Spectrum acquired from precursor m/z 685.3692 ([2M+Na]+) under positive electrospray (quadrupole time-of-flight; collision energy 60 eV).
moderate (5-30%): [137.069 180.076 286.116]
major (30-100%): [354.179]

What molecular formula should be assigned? C18H25N3O3. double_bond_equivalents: 8. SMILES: NC(=O)C1CCN(C(=O)NCc2ccccc2OC2CCCC2)C1.
